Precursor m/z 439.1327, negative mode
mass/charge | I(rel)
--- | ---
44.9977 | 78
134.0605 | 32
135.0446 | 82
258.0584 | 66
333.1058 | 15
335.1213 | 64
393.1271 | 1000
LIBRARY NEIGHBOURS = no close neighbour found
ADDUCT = [M+HCOO]-
NEUTRAL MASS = 394.1351
FORMULA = C22H22N2O3S
SMILES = CC(=O)c1ccc(OCC(=O)NCc2sc(-c3ccccc3C)nc2C)cc1
INSTRUMENT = Orbitrap ID-X
COLLISION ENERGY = NCE 15
